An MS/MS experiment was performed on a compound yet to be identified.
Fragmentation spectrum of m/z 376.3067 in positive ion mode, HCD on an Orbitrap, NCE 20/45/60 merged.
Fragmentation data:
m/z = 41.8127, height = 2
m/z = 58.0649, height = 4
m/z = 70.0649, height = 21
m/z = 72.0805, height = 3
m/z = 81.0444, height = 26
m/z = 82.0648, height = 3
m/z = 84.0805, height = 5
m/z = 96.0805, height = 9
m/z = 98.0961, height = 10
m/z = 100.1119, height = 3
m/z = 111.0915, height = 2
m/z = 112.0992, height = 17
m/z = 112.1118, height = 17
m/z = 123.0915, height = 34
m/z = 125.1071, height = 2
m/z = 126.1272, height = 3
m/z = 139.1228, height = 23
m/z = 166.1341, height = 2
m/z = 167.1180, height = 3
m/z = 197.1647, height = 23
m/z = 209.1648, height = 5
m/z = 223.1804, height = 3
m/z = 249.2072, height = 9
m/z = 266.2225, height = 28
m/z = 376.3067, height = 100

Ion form [M+H]+; neutral M computed as 376.3067 - 1.0073 = 375.2994.
Filtering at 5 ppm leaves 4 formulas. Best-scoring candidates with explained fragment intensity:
C21H45NS2 +0.2 ppm, 25%
C21H37N5O -1.0 ppm, 98%
C18H38FN5O2 -4.1 ppm, 56%
Result: C21H37N5O explains the most MS/MS signal at -1.0 ppm, RDBE 6.
Top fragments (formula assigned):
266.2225 C15H28N3O+, loss of C6H10N2
197.1647 C11H21N2O+, loss of C10H17N3
139.1228 C8H15N2+, loss of C13H23N3O
123.0915 C7H11N2+, loss of C14H27N3O
112.1118 C7H14N+, loss of C14H24N4O
81.0444 C4H5N2+, loss of C17H33N3O
70.0649 C4H8N+, loss of C17H30N4O
Portions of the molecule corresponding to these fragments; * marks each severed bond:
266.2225 *CN1CCCN(C(C)C(=O)N2CCCCCC2)CC1
139.1228 *CN1CCCN(C(*)C)CC1
123.0915 *Cc1nccn1C(C)C
81.0444 *Cc1nccn1*
With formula C21H37N5O, the structure that explains the spectrum is CC(C(=O)N1CCCCCC1)N1CCCN(Cc2nccn2C(C)C)CC1.
Be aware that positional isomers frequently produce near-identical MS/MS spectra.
